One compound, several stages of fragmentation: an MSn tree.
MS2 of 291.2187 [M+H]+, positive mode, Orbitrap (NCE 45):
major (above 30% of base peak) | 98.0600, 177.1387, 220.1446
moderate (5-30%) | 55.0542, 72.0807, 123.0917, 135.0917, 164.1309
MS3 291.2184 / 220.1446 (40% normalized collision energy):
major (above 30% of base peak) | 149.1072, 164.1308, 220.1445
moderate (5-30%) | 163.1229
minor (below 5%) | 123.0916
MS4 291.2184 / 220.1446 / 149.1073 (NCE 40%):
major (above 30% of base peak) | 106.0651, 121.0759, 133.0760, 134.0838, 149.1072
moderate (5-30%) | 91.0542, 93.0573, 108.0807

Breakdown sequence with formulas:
C16H27N4O+, minus C4H9N gives C12H18N3O+, minus C3H5NO gives C9H13N2+
FORMULA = C16H26N4O
SMILES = CN(C)c1ccc(C(C)(C)CNC(=O)N2CCCC2)cn1
